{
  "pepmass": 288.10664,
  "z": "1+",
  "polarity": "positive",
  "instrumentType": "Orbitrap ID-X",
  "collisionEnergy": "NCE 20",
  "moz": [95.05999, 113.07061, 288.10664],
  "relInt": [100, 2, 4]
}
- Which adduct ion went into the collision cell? [M+H]+
- Candidate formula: C11H12F3N5O
- PRECURSOR_FORMULA: C11H13F3N5O+
- Structure, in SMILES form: Cn1ccc(CNC(=O)c2cc(C(F)(F)F)n(C)n2)n1
